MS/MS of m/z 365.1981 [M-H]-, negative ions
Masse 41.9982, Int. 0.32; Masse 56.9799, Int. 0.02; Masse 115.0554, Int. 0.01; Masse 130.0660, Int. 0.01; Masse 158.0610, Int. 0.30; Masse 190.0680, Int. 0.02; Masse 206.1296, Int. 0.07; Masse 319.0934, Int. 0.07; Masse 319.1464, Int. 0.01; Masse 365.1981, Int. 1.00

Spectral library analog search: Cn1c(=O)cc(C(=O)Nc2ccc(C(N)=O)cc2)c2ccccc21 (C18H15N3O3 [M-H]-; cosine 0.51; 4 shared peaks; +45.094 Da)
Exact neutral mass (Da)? 366.2056
Chemical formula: C21H26N4O2
Assign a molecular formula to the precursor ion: C21H25N4O2-
The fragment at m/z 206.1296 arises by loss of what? C10H9NO
Rings/DBs: 11
2D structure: Cn1cc(C(=O)NCCC2C(=O)Nc3ccccc32)c(C2CCCCC2)n1
Instrument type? Orbitrap ID-X
Collision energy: merged NCE 20/45/60
